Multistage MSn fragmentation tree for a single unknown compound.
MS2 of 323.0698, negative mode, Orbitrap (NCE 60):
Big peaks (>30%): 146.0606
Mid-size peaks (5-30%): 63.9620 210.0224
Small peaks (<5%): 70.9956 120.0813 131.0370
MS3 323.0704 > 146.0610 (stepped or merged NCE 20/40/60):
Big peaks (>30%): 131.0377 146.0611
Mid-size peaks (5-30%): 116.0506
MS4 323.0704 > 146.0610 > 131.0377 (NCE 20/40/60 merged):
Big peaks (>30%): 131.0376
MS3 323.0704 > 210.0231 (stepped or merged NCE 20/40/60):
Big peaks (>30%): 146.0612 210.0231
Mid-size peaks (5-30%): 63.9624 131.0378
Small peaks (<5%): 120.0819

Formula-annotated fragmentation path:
C14H15N2O5S- -(C5H7NO4S)-> C9H8NO- -(CH3)-> C8H5NO-
C14H15N2O5S- -(C5H7NO2)-> C9H8NO3S-
What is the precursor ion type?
[M-H]-
Molecular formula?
C14H16N2O5S
Q: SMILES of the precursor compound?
CN1C(=O)Cc2cc(S(=O)(=O)N3CCCC3C(=O)O)ccc21
